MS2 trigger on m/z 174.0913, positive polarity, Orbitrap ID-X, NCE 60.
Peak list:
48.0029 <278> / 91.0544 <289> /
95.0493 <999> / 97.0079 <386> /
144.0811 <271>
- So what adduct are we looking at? [M+H-H2O]+
- Formula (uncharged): C11H13NO2
- What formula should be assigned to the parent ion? C11H12NO+
- Annotated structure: C1CC(C(=O)O)CN1c1ccccc1
- Substance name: 1-Phenylpyrrolidine-3-carboxylic acid
